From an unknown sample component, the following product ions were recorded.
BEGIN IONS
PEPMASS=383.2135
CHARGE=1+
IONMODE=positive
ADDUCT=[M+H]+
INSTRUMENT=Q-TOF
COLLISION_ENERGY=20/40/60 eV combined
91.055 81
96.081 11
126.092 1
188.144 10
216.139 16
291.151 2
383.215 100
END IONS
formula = C23H27FN2O2
smiles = CC1(C(=O)NC2COc3ccc(F)cc3C2)CCN(Cc2ccccc2)CC1
